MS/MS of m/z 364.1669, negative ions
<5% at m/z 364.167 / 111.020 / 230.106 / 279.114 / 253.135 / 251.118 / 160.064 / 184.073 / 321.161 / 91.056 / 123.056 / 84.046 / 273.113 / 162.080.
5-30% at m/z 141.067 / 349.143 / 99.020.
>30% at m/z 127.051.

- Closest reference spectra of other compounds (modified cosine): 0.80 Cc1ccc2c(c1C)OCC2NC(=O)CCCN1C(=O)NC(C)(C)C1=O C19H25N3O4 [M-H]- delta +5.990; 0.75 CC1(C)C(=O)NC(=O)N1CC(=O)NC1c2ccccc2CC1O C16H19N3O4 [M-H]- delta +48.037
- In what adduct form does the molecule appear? [M-H]-
- Monoisotopic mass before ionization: 365.1739
- Proposed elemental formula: C21H23N3O3
- Annotate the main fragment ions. 349.143 C20H19N3O3-, 279.114 C17H15N2O2-, 230.106 C13H14N2O2-, 141.067 C6H9N2O2-, 127.051 C5H7N2O2-, 111.020 C4H3N2O2-, 99.020 C3H3N2O2-
- Tentative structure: CC1(C)NC(=O)N(CC(=O)NC(Cc2ccccc2)c2ccccc2)C1=O
- Identify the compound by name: 2-(4,4-dimethyl-2,5-dioxoimidazolidin-1-yl)-N-(1,2-diphenylethyl)acetamide
- Instrument: Bruker timsTOF Pro 2
- CE: 40 eV
- CCS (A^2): 189.6
